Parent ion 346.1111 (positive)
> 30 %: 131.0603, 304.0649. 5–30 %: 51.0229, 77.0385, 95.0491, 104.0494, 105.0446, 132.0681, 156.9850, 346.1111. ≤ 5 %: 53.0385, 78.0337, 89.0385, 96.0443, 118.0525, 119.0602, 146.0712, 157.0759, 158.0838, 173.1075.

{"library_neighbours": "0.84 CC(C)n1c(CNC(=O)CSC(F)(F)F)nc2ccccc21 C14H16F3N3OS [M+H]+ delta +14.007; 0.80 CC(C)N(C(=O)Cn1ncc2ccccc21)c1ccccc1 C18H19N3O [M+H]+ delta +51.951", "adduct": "[M+H]+", "formula": "C18H17ClFN3O", "neutral_losses": "C3H6 (propene) to 304.0649", "diagnostic_ions": "77.0385 = phenyl", "smiles": "CC(C)n1cnc2cc(CNC(=O)c3c(F)cccc3Cl)ccc21", "name": "2-CHLORO-6-FLUORO-N-{[1-(PROPAN-2-YL)-1H-1,3-BENZODIAZOL-5-YL]METHYL}BENZAMIDE", "instrument": "Orbitrap ID-X, MSn scans merged into one pseudo-MS2", "collision_energy": "merged NCE 20/40/45/60"}
